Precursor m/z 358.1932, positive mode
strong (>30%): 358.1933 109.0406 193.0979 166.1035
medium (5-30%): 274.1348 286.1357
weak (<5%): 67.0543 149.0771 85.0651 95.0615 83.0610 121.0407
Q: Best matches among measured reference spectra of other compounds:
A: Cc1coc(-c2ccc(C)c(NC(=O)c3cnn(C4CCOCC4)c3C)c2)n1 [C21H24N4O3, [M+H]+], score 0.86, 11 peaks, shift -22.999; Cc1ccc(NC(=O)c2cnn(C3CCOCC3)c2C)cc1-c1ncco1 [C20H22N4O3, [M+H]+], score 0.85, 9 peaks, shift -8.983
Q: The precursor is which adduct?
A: [M+H]+
Q: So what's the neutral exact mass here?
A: 357.1853
Q: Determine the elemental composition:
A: C20H24FN3O2
Q: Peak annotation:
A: 286.1357 C16H17FN3O+; 274.1348 C15H17FN3O+; 193.0979 C10H13N2O2+; 166.1035 C10H13FN+; 149.0771 C10H10F+; 85.0651 C5H9O+; 67.0543 C5H7+
Q: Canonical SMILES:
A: Cc1c(C(=O)NC2(Cc3ccc(F)cc3)CC2)cnn1C1CCOCC1
Q: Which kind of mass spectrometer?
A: Bruker timsTOF Pro 2
Q: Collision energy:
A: stepped 20/40/60 eV
Q: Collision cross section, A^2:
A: 187.6
